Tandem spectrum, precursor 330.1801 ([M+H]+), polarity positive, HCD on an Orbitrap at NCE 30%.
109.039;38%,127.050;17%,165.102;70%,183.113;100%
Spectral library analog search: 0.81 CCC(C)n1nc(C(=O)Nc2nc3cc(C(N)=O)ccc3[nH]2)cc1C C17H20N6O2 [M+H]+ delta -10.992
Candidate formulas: C14H27F3NO2P (-1.0 ppm), C18H23N3O3 (-3.4 ppm), C9H25FN7O3P (-3.7 ppm); 17 CHNOPSFCl formulas within 5 ppm
Identify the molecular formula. C18H23N3O3
Exercise: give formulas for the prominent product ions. 165.102 C9H13N2O+, 109.039 C5H5N2O+
Canonical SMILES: n1(C(C)CC)nc(C(=O)N2CCOc3ccc(OC)cc32)cc1C
